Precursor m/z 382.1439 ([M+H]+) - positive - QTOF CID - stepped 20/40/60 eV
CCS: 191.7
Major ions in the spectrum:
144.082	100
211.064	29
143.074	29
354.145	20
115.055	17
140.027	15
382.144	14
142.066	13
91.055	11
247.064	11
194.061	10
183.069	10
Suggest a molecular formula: C20H20ClN5O. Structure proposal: Cc1ccccc1-n1cc(CN2CCNC(=O)C2c2ccccc2Cl)nn1.
